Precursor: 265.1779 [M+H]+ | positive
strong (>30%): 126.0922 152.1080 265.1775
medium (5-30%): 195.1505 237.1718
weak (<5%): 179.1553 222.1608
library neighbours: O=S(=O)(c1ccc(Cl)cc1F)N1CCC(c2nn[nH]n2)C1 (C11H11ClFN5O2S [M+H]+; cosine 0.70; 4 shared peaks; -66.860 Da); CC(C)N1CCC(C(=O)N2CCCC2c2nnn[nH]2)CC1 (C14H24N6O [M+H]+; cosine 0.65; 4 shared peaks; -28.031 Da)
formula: C12H20N6O
fragments: 195.1505 C11H19N2O+; 152.1080 C9H14NO+; 126.0922 C7H12NO+
groups: amide; tertiary amine; pyrrolidine
smiles: CN(C)CC1(C(=O)N2CCCC2c2nnn[nH]2)CC1
instrument: Bruker timsTOF Pro 2
collision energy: 20 eV
ccs: 156.3
